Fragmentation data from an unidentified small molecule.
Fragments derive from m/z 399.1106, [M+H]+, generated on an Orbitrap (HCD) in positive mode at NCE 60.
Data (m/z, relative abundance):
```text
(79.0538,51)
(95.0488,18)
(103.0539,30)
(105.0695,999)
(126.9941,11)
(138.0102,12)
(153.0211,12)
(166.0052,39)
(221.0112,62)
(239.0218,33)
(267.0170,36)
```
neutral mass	398.1033
fragments	267.0170 C11H8ClN2O4+, 239.0218 C10H8ClN2O3+, 221.0112 C10H6ClN2O2+, 105.0695 C8H9+, 79.0538 C6H7+
formula	C21H19ClN2O4
rdbe	13
smiles	CCOC(=O)c1nn(-c2ccccc2Cl)c(=O)cc1OCc1ccc(C)cc1
